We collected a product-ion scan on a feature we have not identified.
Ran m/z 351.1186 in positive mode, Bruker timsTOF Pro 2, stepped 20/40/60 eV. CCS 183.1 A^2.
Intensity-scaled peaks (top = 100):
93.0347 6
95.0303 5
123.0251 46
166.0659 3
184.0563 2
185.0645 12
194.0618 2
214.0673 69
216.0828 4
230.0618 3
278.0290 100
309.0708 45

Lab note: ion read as [M+H]+, so M = 351.1186 - 1.0073 = 350.1113 Da.
We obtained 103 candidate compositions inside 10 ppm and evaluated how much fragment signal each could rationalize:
C17H17ClF2N4 +1.0 ppm, 100%
C10H19FN8OS2 +1.7 ppm, 100%
C15H13F3N6O +2.9 ppm, 100%
C17H19FN2O3S +3.7 ppm, 100%
Tie-break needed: C17H19FN2O3S = C17H17ClF2N4 on fragment coverage. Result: C17H19FN2O3S (+3.7 ppm, RDBE 9).
Fragment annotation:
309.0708 C14H14FN2O3S+, loss of propene (C3H6)
278.0290 C13H9FNO3S+, loss of C4H11N
216.0828 C13H11FNO+, loss of C4H9NO2S
214.0673 C13H9FNO+, loss of C4H11NO2S
123.0251 C7H4FO+, loss of C10H16N2O2S
95.0303 C6H4F+, loss of C11H16N2O3S
Pieces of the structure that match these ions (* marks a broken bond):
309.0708 *N(C)S(=O)(=O)c1ccc(NC(=O)c2ccccc2F)cc1
278.0290 *S(=O)(=O)c1ccc(NC(=O)c2ccccc2F)cc1
216.0828 *c1ccc(NC(=O)c2ccccc2F)cc1
214.0673 *c1ccc(NC(=O)c2ccccc2F)cc1
Assigned: 2-fluoro-N-{4-[methyl(propan-2-yl)sulfamoyl]phenyl}benzamide / C17H19FN2O3S / CC(C)N(C)S(=O)(=O)c1ccc(NC(=O)c2ccccc2F)cc1
